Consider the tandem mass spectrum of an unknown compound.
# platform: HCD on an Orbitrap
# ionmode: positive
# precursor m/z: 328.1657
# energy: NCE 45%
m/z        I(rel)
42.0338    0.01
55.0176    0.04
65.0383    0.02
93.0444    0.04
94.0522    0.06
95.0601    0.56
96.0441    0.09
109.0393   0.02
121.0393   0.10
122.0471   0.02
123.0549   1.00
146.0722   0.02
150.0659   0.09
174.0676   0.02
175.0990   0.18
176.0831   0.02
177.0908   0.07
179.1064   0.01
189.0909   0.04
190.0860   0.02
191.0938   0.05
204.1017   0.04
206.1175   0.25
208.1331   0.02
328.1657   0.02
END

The [M+H]+ assignment implies a neutral mass of 328.1657 - 1.0073 = 327.1584 Da.
Accurate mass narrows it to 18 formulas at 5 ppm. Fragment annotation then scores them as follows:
C18H21N3O3 +0.4 ppm, 100%
C11H21N9OS -1.7 ppm, 100%
C13H22ClN7O +3.0 ppm, 100%
C15H22FN3O4 -3.1 ppm, 100%
C12H22N7O2P +3.6 ppm, 100%
Result: C18H21N3O3 (+0.4 ppm, RDBE 10). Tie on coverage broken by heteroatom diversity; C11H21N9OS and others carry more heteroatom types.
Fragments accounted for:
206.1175 C12H16NO2+, loss of C6H6N2O
175.0990 C11H13NO+, loss of C7H9N2O2
150.0659 C7H8N3O+, loss of C11H14O2
123.0549 C6H7N2O+, loss of C12H15NO2
121.0393 C6H5N2O+, loss of C12H17NO2
96.0441 C5H6NO+, loss of C13H16N2O2
95.0601 C5H7N2+, loss of C13H15NO3
Which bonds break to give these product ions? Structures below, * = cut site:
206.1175 *N1CCc2cc(OC)c(OC)cc2CC1
123.0549 *C(=O)c1ccnnc1C
121.0393 *C(=O)c1ccnnc1C
95.0601 *c1ccnnc1C
Structure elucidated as COc1cc2c(cc1OC)CCN(C(=O)c1ccnnc1C)CC2; its formula is C18H21N3O3.
